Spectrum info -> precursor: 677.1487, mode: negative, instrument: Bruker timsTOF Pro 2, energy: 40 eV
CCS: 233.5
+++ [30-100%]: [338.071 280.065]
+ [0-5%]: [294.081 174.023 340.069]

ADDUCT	[2M-H]-
FORMULA	C15H17NO6S
PRECURSOR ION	C30H33N2O12S2-
FRAGMENTS	338.071 C15H16NO6S-; 294.081 C14H16NO4S-; 280.065 C13H14NO4S-
SMILES	Cc1cc(S(=O)(=O)NCc2cccc(OCC(=O)O)c2)c(C)o1
